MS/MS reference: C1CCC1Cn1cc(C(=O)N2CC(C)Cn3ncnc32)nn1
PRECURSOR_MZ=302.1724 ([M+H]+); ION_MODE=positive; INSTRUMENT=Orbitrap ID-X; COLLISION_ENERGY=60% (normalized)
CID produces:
179.1290 100 C9H15N4+
153.1133 75 C7H13N4+
97.0394 48
150.0660 48 C7H8N3O+
106.0398 39 C5H4N3+
125.0343 35
139.0975 31 C6H11N4+
154.0974 20
222.1349 11
